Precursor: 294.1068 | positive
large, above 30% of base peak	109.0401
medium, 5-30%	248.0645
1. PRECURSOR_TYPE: [M+H]+
2. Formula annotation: C11H14F3N3O3
3. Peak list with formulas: 248.0645 C9H9F3N3O2+; 109.0401 C5H5N2O+
4. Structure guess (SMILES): C(C(=O)OCC)C(NC(=O)c1ccn(C)n1)C(F)(F)F
5. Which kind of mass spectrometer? Bruker timsTOF Pro 2
6. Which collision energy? stepped 20/40/60 eV
